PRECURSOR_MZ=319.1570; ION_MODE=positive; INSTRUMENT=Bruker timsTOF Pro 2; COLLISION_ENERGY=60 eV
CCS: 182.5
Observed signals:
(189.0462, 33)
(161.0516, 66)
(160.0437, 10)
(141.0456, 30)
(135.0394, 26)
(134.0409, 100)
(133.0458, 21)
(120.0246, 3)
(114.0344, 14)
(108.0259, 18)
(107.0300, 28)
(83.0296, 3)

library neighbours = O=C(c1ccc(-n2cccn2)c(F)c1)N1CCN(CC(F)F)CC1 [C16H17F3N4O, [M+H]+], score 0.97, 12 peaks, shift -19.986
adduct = [M+H]+
neutral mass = 318.1492
candidate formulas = C8H21ClF2N8O (+0.7 ppm), C16H19FN4O2 (+1.6 ppm), C11H20ClFN8 (+4.3 ppm); 37 CHNOPSFCl formulas within 10 ppm
formula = C16H19FN4O2
precursor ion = C16H20FN4O2+
smiles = O=C(c1ccc(-n2cccn2)c(F)c1)N1CCN(CCO)CC1
